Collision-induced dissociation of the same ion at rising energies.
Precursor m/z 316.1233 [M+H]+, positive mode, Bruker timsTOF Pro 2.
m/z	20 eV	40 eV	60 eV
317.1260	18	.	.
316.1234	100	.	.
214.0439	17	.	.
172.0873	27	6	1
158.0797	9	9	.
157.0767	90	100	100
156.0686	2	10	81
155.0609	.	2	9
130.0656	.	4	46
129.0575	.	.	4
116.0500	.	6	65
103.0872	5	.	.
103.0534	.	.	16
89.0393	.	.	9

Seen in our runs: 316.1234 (C15H18N5OS+) tops the low-energy scan, 157.0767 (C10H9N2+) tops the high-energy scan.
{"formula": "C15H17N5OS", "smiles": "COCCc1nsc(NCc2ccccc2-c2ncc[nH]2)n1"}
